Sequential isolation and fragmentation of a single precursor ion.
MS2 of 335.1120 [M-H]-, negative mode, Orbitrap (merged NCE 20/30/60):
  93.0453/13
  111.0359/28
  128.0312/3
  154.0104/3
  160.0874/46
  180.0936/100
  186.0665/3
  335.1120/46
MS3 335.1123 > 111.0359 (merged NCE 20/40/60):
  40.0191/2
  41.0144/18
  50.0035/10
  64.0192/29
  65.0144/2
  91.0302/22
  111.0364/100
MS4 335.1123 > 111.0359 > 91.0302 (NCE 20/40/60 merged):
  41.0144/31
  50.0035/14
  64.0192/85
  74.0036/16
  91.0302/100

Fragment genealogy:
C16H14F3N4O- -(C11H10F2N2O)-> C5H4FN2- -(FH)-> C5H3N2-
- What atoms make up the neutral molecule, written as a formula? C16H15F3N4O
- Structure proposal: O=C(Nc1cc(F)cc(F)c1)N1CCN(c2ncccc2F)CC1
